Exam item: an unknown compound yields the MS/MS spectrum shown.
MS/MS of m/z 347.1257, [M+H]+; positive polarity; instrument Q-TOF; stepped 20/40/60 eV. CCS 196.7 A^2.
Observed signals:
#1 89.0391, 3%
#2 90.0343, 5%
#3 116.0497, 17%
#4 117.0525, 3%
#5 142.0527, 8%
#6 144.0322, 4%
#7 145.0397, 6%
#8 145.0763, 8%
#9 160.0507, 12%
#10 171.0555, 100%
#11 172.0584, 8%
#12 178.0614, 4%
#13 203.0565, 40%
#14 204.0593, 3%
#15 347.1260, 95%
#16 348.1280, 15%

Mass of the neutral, [M+H]+ basis: 347.1257 - 1.0073 = 346.1184 Da
Searched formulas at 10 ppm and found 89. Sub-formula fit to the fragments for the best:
C15H15FN6O3 -1.6 ppm, 89%
C18H14N6O2 +1.7 ppm, 89%
C16H19N4O3P -3.0 ppm, 88%
C17H19ClN4O2 -3.6 ppm, 88%
Fragment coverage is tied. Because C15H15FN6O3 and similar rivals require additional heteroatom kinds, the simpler C18H14N6O2 is chosen (+1.7 ppm; RDBE 15).
Annotated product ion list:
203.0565 C9H7N4O2+, loss of C9H8N2
171.0555 C10H7N2O+, loss of C8H8N4O
160.0507 C8H6N3O+, loss of C10H9N3O
145.0763 C9H9N2+, loss of C9H6N4O2
142.0527 C9H6N2+, loss of C9H9N4O2
Annotation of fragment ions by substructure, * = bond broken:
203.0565 *C(=O)Nc1ccc(-c2n[nH]c(=O)[nH]2)cc1
171.0555 *C(=O)c1ccn(-c2ccccc2)n1
160.0507 *c1ccc(-c2n[nH]c(=O)[nH]2)cc1
145.0763 *c1ccn(-c2ccccc2)n1
The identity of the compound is O=C(Nc1ccc(-c2n[nH]c(=O)[nH]2)cc1)c1ccn(-c2ccccc2)n1, formula C18H14N6O2.
